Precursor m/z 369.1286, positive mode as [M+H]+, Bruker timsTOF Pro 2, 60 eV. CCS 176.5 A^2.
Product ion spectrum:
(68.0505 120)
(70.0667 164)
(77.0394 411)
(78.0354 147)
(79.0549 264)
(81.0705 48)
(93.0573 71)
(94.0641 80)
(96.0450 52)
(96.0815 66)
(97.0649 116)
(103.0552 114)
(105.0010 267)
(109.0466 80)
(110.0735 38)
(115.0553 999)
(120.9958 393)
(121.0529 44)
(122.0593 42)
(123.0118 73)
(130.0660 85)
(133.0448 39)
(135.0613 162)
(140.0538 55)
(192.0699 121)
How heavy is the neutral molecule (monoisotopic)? 368.1206. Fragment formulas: 192.0699 C7H14NO3S+; 135.0613 C9H8F+; 120.9958 C3H5O3S+; 105.0010 C3H5O2S+; 97.0649 C6H9O+; 94.0641 C6H8N+; 70.0667 C4H8N+; 68.0505 C4H6N+. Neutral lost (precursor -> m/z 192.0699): C10H8FNO. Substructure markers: 70.0667 = pyrrolinium (proline/pyrrolidine immonium). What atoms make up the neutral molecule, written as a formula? C17H21FN2O4S. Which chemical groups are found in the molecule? methoxy; urea; benzene ring; pyrrolidine. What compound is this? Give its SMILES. COC1CS(=O)(=O)C2CN(C(=O)NC3CC3(F)c3ccccc3)CC12.
